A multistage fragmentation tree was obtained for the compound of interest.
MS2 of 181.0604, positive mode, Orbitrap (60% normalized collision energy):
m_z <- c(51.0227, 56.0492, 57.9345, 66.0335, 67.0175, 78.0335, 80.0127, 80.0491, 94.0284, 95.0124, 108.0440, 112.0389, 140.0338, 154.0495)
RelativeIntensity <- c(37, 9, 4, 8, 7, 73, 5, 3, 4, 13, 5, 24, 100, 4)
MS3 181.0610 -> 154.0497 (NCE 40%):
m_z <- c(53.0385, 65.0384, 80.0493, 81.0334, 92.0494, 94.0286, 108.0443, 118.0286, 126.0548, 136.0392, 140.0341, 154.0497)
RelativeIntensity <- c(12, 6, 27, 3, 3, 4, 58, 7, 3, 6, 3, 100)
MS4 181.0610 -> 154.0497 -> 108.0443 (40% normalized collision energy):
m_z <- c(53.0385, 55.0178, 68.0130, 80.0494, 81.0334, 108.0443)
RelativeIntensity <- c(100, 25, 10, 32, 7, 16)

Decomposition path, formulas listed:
C8H9N2O3+ -(CHN)-> C7H8NO3+ -(CH2O2)-> C6H6NO+
ADDUCT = [M+H]+
FORMULA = C8H8N2O3
SMILES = c1cc(C(=O)O)cnc1C(=O)NC
